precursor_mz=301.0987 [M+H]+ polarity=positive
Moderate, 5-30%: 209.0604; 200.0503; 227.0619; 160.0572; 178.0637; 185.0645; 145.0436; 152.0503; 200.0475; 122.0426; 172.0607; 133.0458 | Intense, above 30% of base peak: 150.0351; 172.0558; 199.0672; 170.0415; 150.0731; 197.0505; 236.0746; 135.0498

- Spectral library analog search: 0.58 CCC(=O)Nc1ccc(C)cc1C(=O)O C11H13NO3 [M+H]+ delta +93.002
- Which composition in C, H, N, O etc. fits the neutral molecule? C16H13FN2O3
- What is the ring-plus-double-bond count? 11
- Groups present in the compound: carboxylic acid; amide; benzene ring; pyridine; aryl fluoride
- SMILES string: O=C(O)c1ccc(C(=O)N2CCCc3cc(F)ccc32)cn1
- Which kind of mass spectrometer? Bruker timsTOF Pro 2
- CE: 60 eV
- CCS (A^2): 168.7
